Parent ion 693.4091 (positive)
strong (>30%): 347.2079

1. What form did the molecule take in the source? [2M+H]+
2. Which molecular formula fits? C18H26N4O3
3. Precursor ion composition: C36H53N8O6+
4. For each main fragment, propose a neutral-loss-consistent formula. 347.2079 C18H27N4O3+
5. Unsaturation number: 8
6. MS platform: Bruker timsTOF Pro 2
7. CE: 20 eV
8. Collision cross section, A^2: 255.7
